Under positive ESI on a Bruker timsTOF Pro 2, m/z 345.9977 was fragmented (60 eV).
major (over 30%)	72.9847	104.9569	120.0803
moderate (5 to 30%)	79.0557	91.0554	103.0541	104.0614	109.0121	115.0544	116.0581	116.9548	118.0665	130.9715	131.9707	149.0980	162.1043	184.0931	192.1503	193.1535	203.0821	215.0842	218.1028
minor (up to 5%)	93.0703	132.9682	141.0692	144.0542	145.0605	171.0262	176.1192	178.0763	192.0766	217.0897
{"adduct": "[M+H]+", "formula": "C13H12ClNO4S2", "smiles": "O=C(O)C(Cc1ccccc1)NS(=O)(=O)c1ccc(Cl)s1", "name": "(2R)-2-(5-chlorothiophene-2-sulfonamido)-3-phenylpropanoic acid"}
